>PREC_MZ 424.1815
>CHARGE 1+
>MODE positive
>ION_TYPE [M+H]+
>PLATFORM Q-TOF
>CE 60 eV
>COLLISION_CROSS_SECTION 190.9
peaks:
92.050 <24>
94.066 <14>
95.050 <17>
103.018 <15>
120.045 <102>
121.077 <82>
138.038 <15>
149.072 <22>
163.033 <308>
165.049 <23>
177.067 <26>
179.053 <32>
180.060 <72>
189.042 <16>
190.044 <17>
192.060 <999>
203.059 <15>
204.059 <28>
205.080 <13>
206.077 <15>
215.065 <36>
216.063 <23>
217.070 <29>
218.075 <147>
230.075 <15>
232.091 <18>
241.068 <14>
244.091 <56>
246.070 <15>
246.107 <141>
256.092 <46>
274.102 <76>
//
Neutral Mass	423.1729
Formula	C22H25N5O2S
Smiles	CNC(=O)c1ccc(NC(=O)C2CCN(c3ncnc4sc(C)c(C)c34)CC2)cc1
Name	1-{5,6-dimethylthieno[2,3-d]pyrimidin-4-yl}-N-[4-(methylcarbamoyl)phenyl]piperidine-4-carboxamide
